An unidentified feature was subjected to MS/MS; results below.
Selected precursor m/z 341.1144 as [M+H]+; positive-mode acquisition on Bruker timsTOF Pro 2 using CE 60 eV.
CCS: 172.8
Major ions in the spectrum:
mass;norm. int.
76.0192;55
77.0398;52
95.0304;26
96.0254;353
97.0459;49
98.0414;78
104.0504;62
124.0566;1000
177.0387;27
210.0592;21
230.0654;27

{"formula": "C14H12F4N6", "smiles": "c1(NCCc2ccc(F)cn2)cc(C)nc2nc(C(F)(F)F)nn12"}
